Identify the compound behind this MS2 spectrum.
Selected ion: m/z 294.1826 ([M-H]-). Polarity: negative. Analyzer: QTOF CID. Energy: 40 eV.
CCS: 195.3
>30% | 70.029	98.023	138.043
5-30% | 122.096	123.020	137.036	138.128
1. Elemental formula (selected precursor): C15H24N3O3-
2. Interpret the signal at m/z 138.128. C9H16N-
3. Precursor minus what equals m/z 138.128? C6H8N2O3
4. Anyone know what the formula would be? C15H25N3O3
5. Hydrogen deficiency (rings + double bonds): 5
6. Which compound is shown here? 1-cyclohexyl-3-(3,5-dimethyl-1,2-oxazol-4-yl)-1-(2-hydroxypropyl)urea
7. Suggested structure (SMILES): Cc1noc(C)c1NC(=O)N(CC(C)O)C1CCCCC1
